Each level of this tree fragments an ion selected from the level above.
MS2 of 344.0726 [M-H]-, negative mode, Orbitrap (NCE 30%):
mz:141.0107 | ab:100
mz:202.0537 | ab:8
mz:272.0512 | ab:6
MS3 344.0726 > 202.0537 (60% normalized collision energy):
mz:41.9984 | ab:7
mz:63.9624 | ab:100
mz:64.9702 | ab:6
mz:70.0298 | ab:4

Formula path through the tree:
C15H19ClNO4S- -(C7H7ClO)-> C8H12NO3S-
Formula	C15H20ClNO4S
Smiles	Cc1ccc(Cl)c(OC(C)C(=O)NC2CCS(=O)(=O)CC2)c1
